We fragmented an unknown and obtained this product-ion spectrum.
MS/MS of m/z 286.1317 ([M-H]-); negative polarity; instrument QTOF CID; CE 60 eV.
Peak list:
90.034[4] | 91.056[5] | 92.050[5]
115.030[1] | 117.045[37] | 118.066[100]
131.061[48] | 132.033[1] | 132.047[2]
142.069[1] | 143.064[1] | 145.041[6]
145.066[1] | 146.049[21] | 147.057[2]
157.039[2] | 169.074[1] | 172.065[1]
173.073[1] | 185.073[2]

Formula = C14H17N5O2
Smiles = CC1CCC(C(=O)Nc2cccc(Cc3nn[nH]n3)c2)O1
